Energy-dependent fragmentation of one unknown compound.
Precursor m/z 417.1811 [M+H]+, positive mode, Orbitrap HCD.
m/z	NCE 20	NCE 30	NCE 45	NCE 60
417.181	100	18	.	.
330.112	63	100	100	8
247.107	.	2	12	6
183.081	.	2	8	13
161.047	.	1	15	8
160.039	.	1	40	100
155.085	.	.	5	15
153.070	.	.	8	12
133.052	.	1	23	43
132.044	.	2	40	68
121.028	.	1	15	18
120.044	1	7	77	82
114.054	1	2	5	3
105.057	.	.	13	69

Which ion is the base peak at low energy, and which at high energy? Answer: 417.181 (C25H25N2O4+) and 160.039 (C9H6NO2+), respectively.
Question: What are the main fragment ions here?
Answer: 330.112 C21H16NO3+, 247.107 C13H15N2O3+, 183.081 C13H11O+, 161.047 C9H7NO2+, 160.039 C9H6NO2+, 155.085 C12H11+, 153.070 C12H9+, 133.052 C8H7NO+
Question: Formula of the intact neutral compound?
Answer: C25H24N2O4
Question: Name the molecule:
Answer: 2-(biphenyl-4-yloxy)-N-[4-(morpholin-4-ylcarbonyl)phenyl]acetamide
Question: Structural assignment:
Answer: c1(-c2ccc(OCC(=O)Nc3ccc(C(=O)N4CCOCC4)cc3)cc2)ccccc1
